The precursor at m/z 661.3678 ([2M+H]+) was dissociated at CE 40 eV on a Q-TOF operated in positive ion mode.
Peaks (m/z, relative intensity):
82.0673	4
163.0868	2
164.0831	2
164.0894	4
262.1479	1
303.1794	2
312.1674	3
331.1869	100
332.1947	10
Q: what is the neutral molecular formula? C16H22N6O2
Structure, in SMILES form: c1cc(C(=O)N2CCC(O)(Cn3ccnn3)C2)nn1C1CCCC1
